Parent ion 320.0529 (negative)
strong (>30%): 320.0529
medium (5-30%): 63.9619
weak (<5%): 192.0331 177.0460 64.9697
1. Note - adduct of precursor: [M-H]-
2. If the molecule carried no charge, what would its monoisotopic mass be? 321.0602
3. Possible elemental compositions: C13H17ClFNO3S (0.0 ppm), C9H7F4N7O2 (+1.4 ppm), C7H17Cl2N5O5 (-1.5 ppm), C12H6F3N7O (+4.9 ppm); 39 CHNOPSFCl formulas within 5 ppm
4. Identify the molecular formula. C13H17ClFNO3S
5. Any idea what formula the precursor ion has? C13H16ClFNO3S-
6. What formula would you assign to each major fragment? 177.0460 C6H11NO3S-, 63.9619 O2S-
7. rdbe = 5
8. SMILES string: O=S(=O)(Cc1ccc(F)c(Cl)c1)NC1CCCOCC1
9. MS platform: Orbitrap ID-X
10. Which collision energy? NCE 20
